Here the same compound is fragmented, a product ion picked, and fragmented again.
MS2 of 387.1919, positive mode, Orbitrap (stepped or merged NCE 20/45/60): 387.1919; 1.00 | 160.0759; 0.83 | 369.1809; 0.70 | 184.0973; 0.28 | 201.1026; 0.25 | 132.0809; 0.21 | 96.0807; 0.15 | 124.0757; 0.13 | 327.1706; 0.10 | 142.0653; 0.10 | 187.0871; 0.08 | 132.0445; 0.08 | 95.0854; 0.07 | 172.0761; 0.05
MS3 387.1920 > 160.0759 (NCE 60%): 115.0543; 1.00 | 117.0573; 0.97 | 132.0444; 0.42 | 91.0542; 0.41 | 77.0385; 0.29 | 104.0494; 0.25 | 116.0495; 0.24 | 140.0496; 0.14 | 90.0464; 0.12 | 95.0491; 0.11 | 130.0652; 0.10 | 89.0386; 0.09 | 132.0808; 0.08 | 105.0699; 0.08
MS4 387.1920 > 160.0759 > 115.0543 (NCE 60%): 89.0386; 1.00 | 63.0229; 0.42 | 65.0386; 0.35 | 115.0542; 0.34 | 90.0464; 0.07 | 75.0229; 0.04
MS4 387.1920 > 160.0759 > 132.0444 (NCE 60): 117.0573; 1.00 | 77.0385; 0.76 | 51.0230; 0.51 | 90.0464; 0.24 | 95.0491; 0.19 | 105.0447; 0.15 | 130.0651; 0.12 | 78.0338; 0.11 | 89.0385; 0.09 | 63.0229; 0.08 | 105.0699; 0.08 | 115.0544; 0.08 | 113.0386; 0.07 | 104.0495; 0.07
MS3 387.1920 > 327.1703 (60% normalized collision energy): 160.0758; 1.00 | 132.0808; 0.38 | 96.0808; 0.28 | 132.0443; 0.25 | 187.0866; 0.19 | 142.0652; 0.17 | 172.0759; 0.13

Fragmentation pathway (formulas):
C21H27N2O5+ -(C11H17NO4)-> C10H10NO+ -(CH3NO)-> C9H7+
C21H27N2O5+ -(C11H17NO4)-> C10H10NO+ -(C2H4)-> C8H6NO+
C21H27N2O5+ -(C2H4O2)-> C19H23N2O3+
Question: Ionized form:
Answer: [M+NH4]+
Question: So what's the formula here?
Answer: C21H23NO5
Question: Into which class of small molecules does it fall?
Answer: Organoheterocyclic compounds / Benzazepines
Question: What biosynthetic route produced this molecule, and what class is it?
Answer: Alkaloids > Tyrosine alkaloids > Isoquinoline alkaloids
Question: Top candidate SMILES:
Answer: COc1cc2c(cc1O)C1(OC)Cc3ccc4c(c3C1N(C)CC2)OCO4
Question: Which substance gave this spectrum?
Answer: Fumaritridine
